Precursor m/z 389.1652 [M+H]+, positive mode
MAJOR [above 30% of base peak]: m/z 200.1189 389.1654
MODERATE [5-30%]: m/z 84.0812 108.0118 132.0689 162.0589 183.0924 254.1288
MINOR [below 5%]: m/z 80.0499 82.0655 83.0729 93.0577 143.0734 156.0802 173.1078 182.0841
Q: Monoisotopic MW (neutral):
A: 388.1569
Q: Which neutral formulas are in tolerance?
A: C19H24N4O3S (+2.6 ppm), C17H26FN2O5P (+4.1 ppm), C19H21FN4O4 (+8.3 ppm); 112 CHNOPSFCl formulas within 10 ppm
Q: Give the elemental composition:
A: C19H24N4O3S
Q: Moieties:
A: amide; sulfonamide; benzene ring; piperidine; pyrazole
Q: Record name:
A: 1-methanesulfonyl-N-{2-phenyl-2H,4H,5H,6H-cyclopenta[c]pyrazol-3-yl}piperidine-4-carboxamide
Q: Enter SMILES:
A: CS(=O)(=O)N1CCC(C(=O)Nc2c3c(nn2-c2ccccc2)CCC3)CC1
Q: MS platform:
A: Bruker timsTOF Pro 2
Q: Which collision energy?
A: 20/40/60 eV combined
Q: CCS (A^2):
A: 187.1
